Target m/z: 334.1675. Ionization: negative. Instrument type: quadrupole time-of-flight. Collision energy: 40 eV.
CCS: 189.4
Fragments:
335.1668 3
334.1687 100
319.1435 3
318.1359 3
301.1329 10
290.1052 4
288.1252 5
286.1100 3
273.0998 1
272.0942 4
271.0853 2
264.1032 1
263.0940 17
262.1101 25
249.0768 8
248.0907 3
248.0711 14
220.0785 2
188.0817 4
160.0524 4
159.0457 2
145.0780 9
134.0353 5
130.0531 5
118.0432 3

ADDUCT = [M-H]-
NEUTRAL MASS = 335.1746
PRECURSOR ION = C19H20N5O-
FRAGMENTS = 263.0940 C15H11N4O-; 262.1101 C15H12N5-; 248.0711 C14H8N4O-
NEUTRAL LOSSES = C4H9N (pyrrolidine) to 263.0940
FORMULA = C19H21N5O
RDBE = 12
GROUPS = amide, aniline nitrogen, benzene ring, pyridine, pyrrolidine, imidazole
SMILES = Cc1nc2ccc(C(=O)Nc3cccnc3N3CCCC3)cc2n1C
